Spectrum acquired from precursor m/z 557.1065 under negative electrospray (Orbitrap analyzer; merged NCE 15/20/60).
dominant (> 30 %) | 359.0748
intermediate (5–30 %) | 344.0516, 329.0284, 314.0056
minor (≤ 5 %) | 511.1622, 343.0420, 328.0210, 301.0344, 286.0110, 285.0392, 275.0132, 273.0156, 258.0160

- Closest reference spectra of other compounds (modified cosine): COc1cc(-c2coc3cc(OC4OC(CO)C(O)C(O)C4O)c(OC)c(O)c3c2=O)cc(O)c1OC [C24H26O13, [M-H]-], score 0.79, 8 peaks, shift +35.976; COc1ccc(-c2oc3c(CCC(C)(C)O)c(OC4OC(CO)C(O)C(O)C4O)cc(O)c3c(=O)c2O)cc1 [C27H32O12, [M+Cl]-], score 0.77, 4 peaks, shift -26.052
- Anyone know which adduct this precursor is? [M+Cl]-
- Candidate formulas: C24H26O13 (-0.5 ppm), C11H31Cl2F2N10O3PS (-2.5 ppm), C17H22F4N10OS2 (+2.9 ppm), C14H27Cl2F2N10O3P (+4.0 ppm); 292 CHNOPSFCl formulas within 5 ppm
- Deduce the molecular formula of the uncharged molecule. C24H26O13
- Fragment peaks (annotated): 301.0344 C15H9O7-; 286.0110 C14H6O7-
- What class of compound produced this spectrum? Isoflavonoid O-glycosides
- Deduced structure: O(C)c1cc(OC)c(O)cc1-c1coc2cc(OC3OC(CO)C(O)C(O)C3O)c(OC)c(O)c2c1=O
